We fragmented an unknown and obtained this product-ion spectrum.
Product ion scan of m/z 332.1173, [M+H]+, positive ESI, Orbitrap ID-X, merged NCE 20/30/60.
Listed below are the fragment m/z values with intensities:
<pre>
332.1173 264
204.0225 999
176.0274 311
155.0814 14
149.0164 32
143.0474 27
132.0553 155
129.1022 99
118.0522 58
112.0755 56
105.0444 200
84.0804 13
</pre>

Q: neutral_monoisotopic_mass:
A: 331.1103
Q: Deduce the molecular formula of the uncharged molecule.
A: C15H17N5O2S
Q: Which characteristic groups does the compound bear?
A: amide; aniline nitrogen; pyridine; piperidine
Q: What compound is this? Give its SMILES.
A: NC(=O)C1CCN(C(=O)c2snc(-c3ccccn3)c2N)CC1
Q: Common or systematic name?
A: 1-[4-AMINO-3-(PYRIDIN-2-YL)-1,2-THIAZOLE-5-CARBONYL]PIPERIDINE-4-CARBOXAMIDE
